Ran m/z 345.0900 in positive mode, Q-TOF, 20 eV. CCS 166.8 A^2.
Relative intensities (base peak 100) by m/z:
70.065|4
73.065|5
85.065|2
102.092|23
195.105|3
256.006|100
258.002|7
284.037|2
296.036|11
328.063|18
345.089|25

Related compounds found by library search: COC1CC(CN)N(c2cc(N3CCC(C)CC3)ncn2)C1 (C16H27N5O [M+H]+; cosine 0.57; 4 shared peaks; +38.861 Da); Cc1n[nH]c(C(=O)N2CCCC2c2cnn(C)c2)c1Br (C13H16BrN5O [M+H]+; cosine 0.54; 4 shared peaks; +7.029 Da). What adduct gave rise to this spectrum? [M+H]+. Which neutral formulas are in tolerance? C12H16F4N2O3S (+2.8 ppm), C17H13FN2O5 (+5.4 ppm), C15H15F3N2O2S (+6.1 ppm), C11H18F2N2O6S (-7.7 ppm), C11H22FN2O3PS2 (+9.8 ppm); 106 CHNOPSFCl formulas within 10 ppm. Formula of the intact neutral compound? C12H16F4N2O3S. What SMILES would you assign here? COCC(C)(N)CNc1ccc(F)cc1S(=O)(=O)C(F)(F)F.
